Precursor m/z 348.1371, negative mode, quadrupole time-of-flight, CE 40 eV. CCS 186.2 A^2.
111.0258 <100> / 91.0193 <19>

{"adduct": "[M+HCOO]-", "formula": "C16H18FN3O2", "smiles": "CC(CNC(=O)NCc1cccnc1)Oc1cccc(F)c1"}
